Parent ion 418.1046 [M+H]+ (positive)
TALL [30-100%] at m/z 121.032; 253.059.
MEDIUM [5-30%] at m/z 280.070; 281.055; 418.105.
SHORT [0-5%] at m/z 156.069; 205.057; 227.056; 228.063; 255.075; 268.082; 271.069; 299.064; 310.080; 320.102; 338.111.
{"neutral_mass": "417.0970", "formula": "C17H18F3N3O4S", "fragments": "338.111 C16H15F3N3O2+; 280.070 C13H9F3N3O+; 253.059 C12H8F3N2O+; 121.032 C4H9O2S+", "rdbe": "9", "name": "N-(3-methanesulfonylpropyl)-6-methyl-4-oxo-1-[3-(trifluoromethyl)phenyl]-1,4-dihydropyridazine-3-carboxamide", "smiles": "Cc1cc(=O)c(C(=O)NCCCS(C)(=O)=O)nn1-c1cccc(C(F)(F)F)c1", "instrument": "Bruker timsTOF Pro 2", "collision_energy": "40 eV", "ccs": "185.3"}
